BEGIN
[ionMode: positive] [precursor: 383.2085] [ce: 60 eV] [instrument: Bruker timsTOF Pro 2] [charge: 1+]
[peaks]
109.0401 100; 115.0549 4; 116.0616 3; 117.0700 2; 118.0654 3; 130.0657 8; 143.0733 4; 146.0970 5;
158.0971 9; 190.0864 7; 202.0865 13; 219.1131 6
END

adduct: [M+H]+
formula: C21H26N4O3
smiles: Cc1cc(C(=O)N2CCc3c(cccc3N3CCOC3=O)C2)nn1C(C)(C)C
name: 3-[2-(1-tert-butyl-5-methyl-1H-pyrazole-3-carbonyl)-1,2,3,4-tetrahydroisoquinolin-5-yl]-1,3-oxazolidin-2-one
